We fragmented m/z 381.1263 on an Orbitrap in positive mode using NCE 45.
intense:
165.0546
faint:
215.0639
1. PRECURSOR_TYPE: [M+H]+
2. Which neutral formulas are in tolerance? C13H16N8O6 (-0.7 ppm), C21H20N2O3S (-1.2 ppm), C11H16ClF3N10 (-2.6 ppm); 67 CHNOPSFCl formulas within 5 ppm
3. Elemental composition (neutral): C21H20N2O3S
4. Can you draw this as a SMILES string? COc1ccc(C(=O)N2CCc3cc(-c4csc(C)n4)ccc32)c(OC)c1
5. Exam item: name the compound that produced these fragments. 1-(2,4-DIMETHOXYBENZOYL)-5-(2-METHYL-1,3-THIAZOL-4-YL)-2,3-DIHYDRO-1H-INDOLE
